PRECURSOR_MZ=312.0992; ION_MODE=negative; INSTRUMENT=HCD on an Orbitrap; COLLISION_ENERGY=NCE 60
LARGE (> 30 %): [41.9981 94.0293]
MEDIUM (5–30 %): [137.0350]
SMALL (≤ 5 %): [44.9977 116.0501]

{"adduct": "[M+HCOO]-", "formula": "C15H13N3O2", "fragments": "137.0350 C6H5N2O2-; 116.0501 C8H6N-; 94.0293 C5H4NO-; 41.9981 CNO-", "smiles": "c1ccc2[nH]c(CNC(=O)c3cc[nH]c(=O)c3)cc2c1"}
